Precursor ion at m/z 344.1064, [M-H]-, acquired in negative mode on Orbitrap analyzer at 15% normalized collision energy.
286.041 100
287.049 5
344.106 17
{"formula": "C17H19N3O3S", "precursor_ion": "C17H18N3O3S-", "fragments": "287.049 C14H11N2O3S-; 286.041 C14H10N2O3S-", "rdbe": "10", "smiles": "Cc1ccc(S(=O)(=O)Nc2ccc3onc(CN(C)C)c3c2)cc1"}
